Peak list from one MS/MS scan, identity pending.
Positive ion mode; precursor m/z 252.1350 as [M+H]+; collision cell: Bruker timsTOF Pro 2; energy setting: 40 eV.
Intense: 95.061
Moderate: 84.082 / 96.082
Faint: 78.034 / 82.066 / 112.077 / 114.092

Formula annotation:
C12H17N3O3
What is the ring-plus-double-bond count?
6
Canonical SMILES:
Cc1ccnn1CC(=O)N1CCCC1(C)C(=O)O
